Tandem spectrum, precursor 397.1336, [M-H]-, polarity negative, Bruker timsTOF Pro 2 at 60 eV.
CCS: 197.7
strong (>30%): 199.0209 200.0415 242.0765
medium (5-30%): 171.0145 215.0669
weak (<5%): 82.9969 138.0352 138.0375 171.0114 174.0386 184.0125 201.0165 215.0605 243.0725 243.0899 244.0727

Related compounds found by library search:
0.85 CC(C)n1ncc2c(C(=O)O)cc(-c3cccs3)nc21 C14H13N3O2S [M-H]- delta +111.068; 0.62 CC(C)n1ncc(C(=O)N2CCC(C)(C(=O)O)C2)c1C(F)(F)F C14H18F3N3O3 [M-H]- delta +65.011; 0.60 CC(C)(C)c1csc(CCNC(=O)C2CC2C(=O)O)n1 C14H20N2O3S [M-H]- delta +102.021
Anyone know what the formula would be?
C20H22N4O3S
Peak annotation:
242.0765 C13H12N3S-
Predicted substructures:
ester; amide; pyridine; thiophene; pyrazole
Structure, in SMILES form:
C=CCNC(=O)C(C)OC(=O)c1cc(-c2cccs2)nc2c1cnn2C(C)C
